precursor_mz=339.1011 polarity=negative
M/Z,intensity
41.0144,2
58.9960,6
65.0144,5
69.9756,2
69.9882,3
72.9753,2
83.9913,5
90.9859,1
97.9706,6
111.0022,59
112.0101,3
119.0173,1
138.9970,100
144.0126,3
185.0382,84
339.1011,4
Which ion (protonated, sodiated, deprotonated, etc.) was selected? [M-H]-. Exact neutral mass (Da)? 340.1093. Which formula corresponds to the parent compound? C15H20N2O5S. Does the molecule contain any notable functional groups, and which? carboxylic acid, ester, amide, thiazole. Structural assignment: CCOC(=O)c1sc(NC(=O)C2CCCCC2C(=O)O)nc1C. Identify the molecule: 2-({[5-(ethoxycarbonyl)-4-methyl-1,3-thiazol-2-yl]amino}carbonyl)cyclohexanecarboxylic acid. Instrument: Orbitrap ID-X, MSn scans merged into one pseudo-MS2. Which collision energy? NCE 15/20/40/60 merged.
